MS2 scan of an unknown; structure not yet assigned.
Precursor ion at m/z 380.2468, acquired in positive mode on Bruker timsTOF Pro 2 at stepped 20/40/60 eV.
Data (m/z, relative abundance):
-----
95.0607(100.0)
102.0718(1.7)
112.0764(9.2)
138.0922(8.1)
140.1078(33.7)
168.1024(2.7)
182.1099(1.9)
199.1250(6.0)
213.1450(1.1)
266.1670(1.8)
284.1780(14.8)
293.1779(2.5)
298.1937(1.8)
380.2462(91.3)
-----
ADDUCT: [M+H]+
FORMULA: C19H30FN5O2
SMILES: Cn1cc(CN2CC(F)CC2CNC(=O)C2(N3CCOCC3)CCC2)cn1
